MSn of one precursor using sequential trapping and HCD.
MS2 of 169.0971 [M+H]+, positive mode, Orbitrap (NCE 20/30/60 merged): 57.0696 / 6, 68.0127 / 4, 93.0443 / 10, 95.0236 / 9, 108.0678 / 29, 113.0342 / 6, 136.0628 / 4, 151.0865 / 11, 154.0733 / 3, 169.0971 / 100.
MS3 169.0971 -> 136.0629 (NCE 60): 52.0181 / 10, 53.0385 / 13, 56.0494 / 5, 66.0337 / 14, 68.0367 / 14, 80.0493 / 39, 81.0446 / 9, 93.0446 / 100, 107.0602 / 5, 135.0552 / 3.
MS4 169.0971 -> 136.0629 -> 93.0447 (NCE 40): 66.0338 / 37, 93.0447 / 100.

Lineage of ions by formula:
C8H13N2O2+ -(CH5O)-> C7H8N2O+ -(C2H3O)-> C5H5N2+
formula: C8H12N2O2
smiles: CC(C)(C)c1[nH]cnc1C(=O)O
